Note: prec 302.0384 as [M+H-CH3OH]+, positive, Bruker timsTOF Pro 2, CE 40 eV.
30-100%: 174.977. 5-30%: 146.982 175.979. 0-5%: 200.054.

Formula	C14H14ClF2NO4
Fragments	174.977 C7H2ClF2O+; 146.982 C6H2ClF2+
Name	1-(3-chloro-2,4-difluorobenzoyl)-2-(methoxymethyl)pyrrolidine-2-carboxylic acid
Smiles	C1CCC(COC)(C(=O)O)N1C(=O)c1ccc(F)c(Cl)c1F
